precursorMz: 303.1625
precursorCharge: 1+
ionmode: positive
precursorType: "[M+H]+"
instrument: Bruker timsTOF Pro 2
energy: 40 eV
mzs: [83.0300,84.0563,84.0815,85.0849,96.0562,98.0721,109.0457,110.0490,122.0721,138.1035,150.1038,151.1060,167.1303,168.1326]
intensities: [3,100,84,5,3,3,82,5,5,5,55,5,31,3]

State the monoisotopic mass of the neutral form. 302.1543
Can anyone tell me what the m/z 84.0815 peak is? C5H10N+
The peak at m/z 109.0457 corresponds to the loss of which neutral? C9H14N4O
Formula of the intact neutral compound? C16H19FN4O
double_bond_equivalents: 9
Putative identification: 2-(2-fluorophenyl)-1-[2-(5-methyl-1H-1,2,4-triazol-3-yl)piperidin-1-yl]ethan-1-one
Structure, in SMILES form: Cc1nc(C2CCCCN2C(=O)Cc2ccccc2F)n[nH]1
